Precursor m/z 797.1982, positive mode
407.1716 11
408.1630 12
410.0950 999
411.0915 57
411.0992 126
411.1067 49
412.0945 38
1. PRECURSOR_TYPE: [2M+Na]+
2. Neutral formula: C19H18FN3O3S
3. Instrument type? Bruker timsTOF Pro 2
4. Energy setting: 20/40/60 eV combined
